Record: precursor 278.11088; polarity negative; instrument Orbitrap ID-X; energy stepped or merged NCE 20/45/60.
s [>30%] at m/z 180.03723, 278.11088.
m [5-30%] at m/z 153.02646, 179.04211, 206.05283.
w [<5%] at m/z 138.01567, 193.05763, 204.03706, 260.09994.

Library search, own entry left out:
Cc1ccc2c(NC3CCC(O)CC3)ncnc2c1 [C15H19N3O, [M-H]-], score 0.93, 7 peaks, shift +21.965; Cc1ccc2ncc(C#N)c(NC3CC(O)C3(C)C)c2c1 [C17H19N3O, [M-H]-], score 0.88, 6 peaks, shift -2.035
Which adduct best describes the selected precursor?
[M-H]-
From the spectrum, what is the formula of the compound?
C14H15F2N3O
rdbe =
8
Propose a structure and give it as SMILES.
c1(F)cc2ncc(NC3CCC(O)CC3)nc2cc1F
